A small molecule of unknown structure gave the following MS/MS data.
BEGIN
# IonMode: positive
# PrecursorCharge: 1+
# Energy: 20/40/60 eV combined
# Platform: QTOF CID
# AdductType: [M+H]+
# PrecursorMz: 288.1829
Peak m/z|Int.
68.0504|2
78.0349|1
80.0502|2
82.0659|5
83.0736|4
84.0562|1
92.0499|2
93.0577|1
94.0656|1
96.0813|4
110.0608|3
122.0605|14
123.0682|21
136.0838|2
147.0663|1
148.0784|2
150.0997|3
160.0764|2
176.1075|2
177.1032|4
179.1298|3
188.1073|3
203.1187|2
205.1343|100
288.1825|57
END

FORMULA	C15H21N5O
RDBE	8
GROUPS	methoxy; tertiary amine; pyridine; piperidine
SMILES	COc1ccnc(CN2CCCCC2c2n[nH]c(C)n2)c1
